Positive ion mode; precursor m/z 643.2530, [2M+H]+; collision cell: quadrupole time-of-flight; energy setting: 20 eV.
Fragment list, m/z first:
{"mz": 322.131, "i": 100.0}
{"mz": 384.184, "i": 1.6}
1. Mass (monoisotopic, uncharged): 321.1226
2. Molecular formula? C17H15N5O2
